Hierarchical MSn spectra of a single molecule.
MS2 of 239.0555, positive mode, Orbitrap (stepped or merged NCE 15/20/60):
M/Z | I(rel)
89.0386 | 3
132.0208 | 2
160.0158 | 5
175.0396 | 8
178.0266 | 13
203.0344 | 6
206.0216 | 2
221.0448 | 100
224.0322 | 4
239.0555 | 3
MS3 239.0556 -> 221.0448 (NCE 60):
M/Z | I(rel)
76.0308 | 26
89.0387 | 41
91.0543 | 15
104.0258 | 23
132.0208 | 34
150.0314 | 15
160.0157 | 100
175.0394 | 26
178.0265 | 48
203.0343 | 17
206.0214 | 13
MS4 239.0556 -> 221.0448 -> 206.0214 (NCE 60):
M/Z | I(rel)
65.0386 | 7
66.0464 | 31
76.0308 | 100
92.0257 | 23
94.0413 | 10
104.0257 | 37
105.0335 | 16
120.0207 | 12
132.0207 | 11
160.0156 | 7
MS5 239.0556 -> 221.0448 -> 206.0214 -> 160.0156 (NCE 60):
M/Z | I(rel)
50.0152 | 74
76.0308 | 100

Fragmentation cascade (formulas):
C11H11O6+ -(H2O)-> C11H9O5+ -(CH3)-> C10H6O5+ -(CH2O2)-> C9H4O3+
1. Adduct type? [M+H]+
2. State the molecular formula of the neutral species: C11H10O6
3. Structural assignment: COc1cc2c(c(O)c1C(=O)O)C(=O)OCC2
